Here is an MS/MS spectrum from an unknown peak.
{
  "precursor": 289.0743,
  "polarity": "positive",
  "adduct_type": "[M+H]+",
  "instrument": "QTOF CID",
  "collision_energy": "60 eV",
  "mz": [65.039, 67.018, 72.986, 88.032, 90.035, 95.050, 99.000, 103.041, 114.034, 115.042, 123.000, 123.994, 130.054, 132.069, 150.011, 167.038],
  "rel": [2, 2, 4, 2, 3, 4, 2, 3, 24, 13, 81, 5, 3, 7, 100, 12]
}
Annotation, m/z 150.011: C8H5ClN+
Neutral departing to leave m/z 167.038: C7H6O2
What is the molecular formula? C15H13ClN2O2
Groups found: imide; nitrile; benzene ring; aryl chloride
Can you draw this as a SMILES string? N#Cc1cc(Cl)ccc1CN1C(=O)CC2(CCC2)C1=O
Give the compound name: 5-chloro-2-({5,7-dioxo-6-azaspiro[3.4]octan-6-yl}methyl)benzonitrile
